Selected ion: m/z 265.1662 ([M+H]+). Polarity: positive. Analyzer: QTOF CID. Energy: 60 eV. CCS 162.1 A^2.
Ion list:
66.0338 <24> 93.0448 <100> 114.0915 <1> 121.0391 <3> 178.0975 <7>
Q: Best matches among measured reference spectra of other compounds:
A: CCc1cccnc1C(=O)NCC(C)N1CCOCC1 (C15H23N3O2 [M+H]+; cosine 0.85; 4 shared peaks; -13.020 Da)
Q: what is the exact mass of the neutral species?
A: 264.1586
Q: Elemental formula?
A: C13H20N4O2
Q: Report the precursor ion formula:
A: C13H21N4O2+
Q: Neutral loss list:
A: C4H9NO (morpholine) to 178.0975
Q: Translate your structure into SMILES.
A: Cc1cnc(C(=O)N(C)CCN2CCOCC2)cn1
